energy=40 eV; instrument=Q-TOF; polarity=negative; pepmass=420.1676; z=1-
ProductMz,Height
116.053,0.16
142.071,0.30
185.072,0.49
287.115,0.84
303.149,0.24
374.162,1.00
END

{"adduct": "[M+HCOO]-", "neutral_mass": "375.1695", "candidate_formulas": "C21H21N5O2 (-0.3 ppm), C12H28F2N5O2PS (+6.6 ppm), C10H27Cl2N9O2 (+7.8 ppm); 70 CHNOPSFCl formulas within 10 ppm", "formula": "C21H21N5O2", "precursor_ion": "C22H22N5O4-", "fragments": "374.162 C21H20N5O2-; 185.072 C11H9N2O-", "neutral_losses": "CH2O2 (formic acid from the adduct) to 374.162", "groups": "amide, benzene ring", "smiles": "C(C)(NC(=O)c1ccc2c(c1)CCC2)c1ccc(-n2cc(C(N)=O)nn2)cc1"}
